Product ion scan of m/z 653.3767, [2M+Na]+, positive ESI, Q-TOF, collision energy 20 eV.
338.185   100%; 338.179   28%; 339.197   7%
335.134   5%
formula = C18H25N3O2
fragments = 338.185 C18H25N3NaO2+
